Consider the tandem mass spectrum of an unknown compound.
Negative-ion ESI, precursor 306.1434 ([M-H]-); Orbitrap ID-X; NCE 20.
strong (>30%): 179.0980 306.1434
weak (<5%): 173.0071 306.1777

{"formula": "C16H22FN3S", "smiles": "Fc1ccc(N2CCN(C(=S)NC3CCCC3)CC2)cc1"}
